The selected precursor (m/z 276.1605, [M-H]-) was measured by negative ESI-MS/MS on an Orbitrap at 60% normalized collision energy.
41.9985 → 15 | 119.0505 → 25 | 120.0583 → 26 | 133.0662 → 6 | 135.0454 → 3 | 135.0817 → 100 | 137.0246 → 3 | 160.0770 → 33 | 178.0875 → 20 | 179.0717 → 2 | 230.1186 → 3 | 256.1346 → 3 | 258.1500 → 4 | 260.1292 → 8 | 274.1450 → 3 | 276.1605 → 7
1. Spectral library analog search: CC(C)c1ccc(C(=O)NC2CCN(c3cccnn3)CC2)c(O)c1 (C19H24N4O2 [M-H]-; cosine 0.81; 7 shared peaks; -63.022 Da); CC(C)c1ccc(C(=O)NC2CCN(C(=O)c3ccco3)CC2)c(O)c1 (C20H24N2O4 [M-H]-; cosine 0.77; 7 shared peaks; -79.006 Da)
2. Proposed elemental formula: C16H23NO3
3. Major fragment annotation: 178.0875 C10H12NO2-; 160.0770 C10H10NO-; 135.0817 C9H11O-; 120.0583 C8H8O-; 119.0505 C8H7O-
4. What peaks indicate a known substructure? 41.9985 = cyanate
5. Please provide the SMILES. CC(C)c1ccc(C(=O)NC2CCCCC2O)c(O)c1
